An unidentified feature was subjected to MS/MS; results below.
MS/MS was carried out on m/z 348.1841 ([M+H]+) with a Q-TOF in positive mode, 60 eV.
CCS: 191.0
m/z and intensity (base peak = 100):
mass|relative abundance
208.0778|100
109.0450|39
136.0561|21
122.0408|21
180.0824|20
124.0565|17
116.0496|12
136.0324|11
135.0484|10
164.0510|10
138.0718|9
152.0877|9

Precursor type [M+H]+; M(neutral) = 348.1841 - 1.0073 = 347.1768 Da.
Even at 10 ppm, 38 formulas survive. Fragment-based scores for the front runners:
C16H29NO5S +0.5 ppm, 64%
C17H22FN5O2 +3.1 ppm, 100%
C12H23ClFN9 +5.5 ppm, 96%
C12H25N7O3S +8.3 ppm, 64%
Going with C17H22FN5O2 here - most fragments fit it, +3.1 ppm off, RDBE 9.
Fragments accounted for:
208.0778 C11H11FNO2+, loss of C6H12N4
180.0824 C10H11FNO+, loss of C7H12N4O
136.0561 C8H7FN+, loss of C9H16N4O2
124.0565 C7H7FN+, loss of C10H16N4O2
122.0408 C7H5FN+, loss of C10H18N4O2
116.0496 C8H6N+, loss of C9H17FN4O2
109.0450 C7H6F+, loss of C10H17N5O2; fluorobenzyl
Putative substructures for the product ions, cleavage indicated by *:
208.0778 *C(=O)c1ccc(N2CCOCC2)c(F)c1
180.0824 *c1ccc(N2CCOCC2)c(F)c1
Identified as CC(C)n1ncnc1CNC(=O)c1ccc(N2CCOCC2)c(F)c1 (molecular formula C17H22FN5O2).
Similar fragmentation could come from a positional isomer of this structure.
